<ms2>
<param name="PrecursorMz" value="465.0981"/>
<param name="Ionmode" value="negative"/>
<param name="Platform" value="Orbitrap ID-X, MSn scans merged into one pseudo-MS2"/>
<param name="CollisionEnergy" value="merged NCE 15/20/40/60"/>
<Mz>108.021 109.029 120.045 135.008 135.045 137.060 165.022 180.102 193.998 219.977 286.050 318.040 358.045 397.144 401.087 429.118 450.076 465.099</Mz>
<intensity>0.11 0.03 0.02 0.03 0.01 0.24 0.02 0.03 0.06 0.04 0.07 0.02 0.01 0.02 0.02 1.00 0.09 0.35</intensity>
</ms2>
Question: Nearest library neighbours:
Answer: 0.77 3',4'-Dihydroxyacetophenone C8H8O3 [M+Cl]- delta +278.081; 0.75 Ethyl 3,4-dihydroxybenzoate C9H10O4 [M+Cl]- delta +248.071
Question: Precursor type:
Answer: [M+Cl]-
Question: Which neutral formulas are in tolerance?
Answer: C10H23ClF4N8O2S (-0.5 ppm), C19H27Cl2F3O3 (-0.5 ppm), C14H26F4O8S (+0.6 ppm), C12H21ClF2N8O5 (-1.0 ppm), C20H22ClF3N2O3 (+3.7 ppm); 116 CHNOPSFCl formulas within 5 ppm
Question: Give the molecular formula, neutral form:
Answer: C20H22ClF3N2O3
Question: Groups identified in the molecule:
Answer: amide; tertiary amine; benzene ring; trifluoromethyl; aryl chloride
Question: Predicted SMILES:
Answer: CCOc1cccc(OCCN(C)C)c1C(=O)Nc1ccc(Cl)c(C(F)(F)F)c1
